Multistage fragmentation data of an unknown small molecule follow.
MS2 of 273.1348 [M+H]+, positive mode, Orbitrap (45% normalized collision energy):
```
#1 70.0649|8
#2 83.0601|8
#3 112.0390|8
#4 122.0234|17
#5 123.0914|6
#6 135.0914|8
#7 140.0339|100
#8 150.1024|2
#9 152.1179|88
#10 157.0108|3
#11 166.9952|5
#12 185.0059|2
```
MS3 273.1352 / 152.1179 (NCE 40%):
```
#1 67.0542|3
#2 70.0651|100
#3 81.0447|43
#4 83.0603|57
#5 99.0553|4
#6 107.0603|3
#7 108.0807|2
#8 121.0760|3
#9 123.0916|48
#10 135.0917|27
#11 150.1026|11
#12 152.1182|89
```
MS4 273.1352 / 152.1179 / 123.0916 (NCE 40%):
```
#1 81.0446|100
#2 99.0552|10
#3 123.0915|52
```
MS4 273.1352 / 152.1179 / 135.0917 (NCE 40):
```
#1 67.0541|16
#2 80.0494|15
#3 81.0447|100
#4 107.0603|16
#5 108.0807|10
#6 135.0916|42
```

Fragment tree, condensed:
C14H17N4O2+, minus C6H3NO2 gives C8H14N3+, minus CH3N gives C7H11N2+
C14H17N4O2+, minus C6H3NO2 gives C8H14N3+, minus H3N gives C8H11N2+
What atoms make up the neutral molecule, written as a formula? C14H16N4O2. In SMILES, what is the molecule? c1cc[nH]c(=O)c1C(=O)N1CCCC(c2ccn[nH]2)C1.
